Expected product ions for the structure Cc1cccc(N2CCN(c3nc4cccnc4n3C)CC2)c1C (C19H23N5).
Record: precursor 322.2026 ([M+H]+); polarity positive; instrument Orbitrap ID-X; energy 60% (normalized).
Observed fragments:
high (30-100%): 133.0882 [C9H11N+], 175.0977 [C9H11N4+]
mid (5-30%): 105.0695 [C8H9+], 132.0804 [C9H10N+], 134.0710 [C7H8N3+], 148.0867, 148.1118 [C10H14N+], 172.1120 [C12H14N+], 201.1134 [C11H13N4+]
low (0-5%): 116.0490 [C8H6N+], 117.0569 [C8H7N+], 118.0648 [C8H8N+], 149.0820 [C7H9N4+], 161.0818 [C8H9N4+], 173.0821 [C9H9N4+], 174.1277 [C12H16N+]
